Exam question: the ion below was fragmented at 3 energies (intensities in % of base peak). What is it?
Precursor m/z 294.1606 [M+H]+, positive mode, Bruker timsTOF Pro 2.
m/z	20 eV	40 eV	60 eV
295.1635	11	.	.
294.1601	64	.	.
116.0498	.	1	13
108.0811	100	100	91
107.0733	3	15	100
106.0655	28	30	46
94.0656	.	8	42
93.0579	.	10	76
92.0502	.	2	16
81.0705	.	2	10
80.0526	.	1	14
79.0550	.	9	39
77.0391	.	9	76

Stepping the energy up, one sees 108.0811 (C7H10N+) lose its lead to 107.0733 (C7H9N+).
1. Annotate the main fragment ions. 116.0498 C8H6N+, 108.0811 C7H10N+, 107.0733 C7H9N+, 106.0655 C7H8N+, 94.0656 C6H8N+, 93.0579 C6H7N+, 92.0502 C6H6N+, 79.0550 C6H7+
2. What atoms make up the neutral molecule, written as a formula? C18H19N3O
3. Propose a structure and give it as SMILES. Cc1cncc(CN2CCOC(c3cccc(C#N)c3)C2)c1
